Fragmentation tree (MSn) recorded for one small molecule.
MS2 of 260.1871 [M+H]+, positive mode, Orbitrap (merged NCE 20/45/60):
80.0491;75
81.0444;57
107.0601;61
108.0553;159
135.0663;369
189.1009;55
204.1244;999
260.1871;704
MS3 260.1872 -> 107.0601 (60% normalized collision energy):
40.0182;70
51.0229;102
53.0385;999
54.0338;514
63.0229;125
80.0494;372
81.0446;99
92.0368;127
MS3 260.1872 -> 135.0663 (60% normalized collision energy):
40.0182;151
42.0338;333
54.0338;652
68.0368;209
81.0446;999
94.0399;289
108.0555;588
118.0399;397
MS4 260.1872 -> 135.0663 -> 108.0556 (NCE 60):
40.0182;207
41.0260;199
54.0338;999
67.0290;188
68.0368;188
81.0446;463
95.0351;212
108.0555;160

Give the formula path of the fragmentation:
C14H22N5+ -(C8H15N3)-> C6H7N2+
From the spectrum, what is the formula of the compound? C14H21N5
What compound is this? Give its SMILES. CC(C)c1nccc(Nc2cnn(C(C)(C)C)c2)n1
